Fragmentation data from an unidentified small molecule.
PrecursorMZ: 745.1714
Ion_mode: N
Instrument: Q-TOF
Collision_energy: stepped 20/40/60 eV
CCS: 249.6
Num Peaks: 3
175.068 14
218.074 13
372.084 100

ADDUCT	[2M-H]-
NEUTRAL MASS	373.0896
PRECURSOR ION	C36H31F2N6O6S2-
FRAGMENTS	218.074 C11H9FN3O-, 175.068 C10H8FN2-
FORMULA	C18H16FN3O3S
RDBE	12
GROUPS	carboxylic acid; amide; benzene ring; thiophene; pyrazole; aryl fluoride
SMILES	Cc1cc(F)ccc1-n1ccc(C(=O)NC(CC(=O)O)c2ccsc2)n1
